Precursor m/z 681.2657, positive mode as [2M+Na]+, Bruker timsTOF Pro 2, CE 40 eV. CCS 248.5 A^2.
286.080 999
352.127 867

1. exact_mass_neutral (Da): 329.1376
2. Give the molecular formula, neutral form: C17H19N3O4
3. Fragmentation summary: 352.127 C17H19N3NaO4+; 286.080 C12H13N3NaO4+
4. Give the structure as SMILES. Cc1cc(CN(C)C(=O)CN2C(=O)C3C4C=CC(C4)C3C2=O)no1
5. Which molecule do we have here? 2-{3,5-dioxo-4-azatricyclo[5.2.1.0,2,6]dec-8-en-4-yl}-N-methyl-N-[(5-methyl-1,2-oxazol-3-yl)methyl]acetamide
